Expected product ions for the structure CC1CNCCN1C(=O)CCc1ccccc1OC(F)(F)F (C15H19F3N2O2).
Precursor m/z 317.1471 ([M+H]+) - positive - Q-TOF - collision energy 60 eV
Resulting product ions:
Large, over 30% | 77.039 / 103.055 / 109.045
Medium, 5 to 30% | 83.030 / 84.082 / 101.108 / 102.047
Small, up to 5% | 97.045 / 99.092 / 123.061 / 149.041 / 175.037
